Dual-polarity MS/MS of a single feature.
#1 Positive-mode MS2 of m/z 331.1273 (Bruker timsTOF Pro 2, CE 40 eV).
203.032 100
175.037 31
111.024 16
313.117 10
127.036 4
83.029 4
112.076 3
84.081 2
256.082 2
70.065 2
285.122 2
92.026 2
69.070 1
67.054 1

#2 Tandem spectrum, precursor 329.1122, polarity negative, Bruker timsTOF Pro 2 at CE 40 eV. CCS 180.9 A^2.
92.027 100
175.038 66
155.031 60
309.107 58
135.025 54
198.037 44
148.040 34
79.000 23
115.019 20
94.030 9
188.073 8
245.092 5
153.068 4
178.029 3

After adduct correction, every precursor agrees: 330.1200 from 331.1273 as [M+H]+; 330.1195 from 329.1122 as [M-H]-.
Question: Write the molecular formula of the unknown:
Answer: C15H17F3N2O3
Question: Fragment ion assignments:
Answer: from the [M+H]+ precursor, 313.117 C15H16F3N2O2+; 203.032 C9H6F3O2+; 175.037 C8H6F3O+; 127.036 C7H5F2+; 112.076 C6H10NO+
Question: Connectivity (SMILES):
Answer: O=C1CCCC(CNC(=O)c2cccc(OCC(F)(F)F)c2)N1
